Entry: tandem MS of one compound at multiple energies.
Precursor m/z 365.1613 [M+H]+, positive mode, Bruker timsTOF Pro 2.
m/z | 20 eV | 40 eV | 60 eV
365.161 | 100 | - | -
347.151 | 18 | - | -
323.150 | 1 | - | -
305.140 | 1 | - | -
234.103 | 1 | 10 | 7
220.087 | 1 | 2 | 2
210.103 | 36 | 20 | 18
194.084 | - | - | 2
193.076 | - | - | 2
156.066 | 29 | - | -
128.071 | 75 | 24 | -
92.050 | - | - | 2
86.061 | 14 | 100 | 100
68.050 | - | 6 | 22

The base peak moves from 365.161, C20H21N4O3+, at the lowest energy to 86.061, C4H8NO+, at the highest.
1. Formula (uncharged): C20H20N4O3
2. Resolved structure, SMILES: CC(=O)N1CC(O)CC1C(=O)Nc1ccccc1-c1nc2ccccc2[nH]1
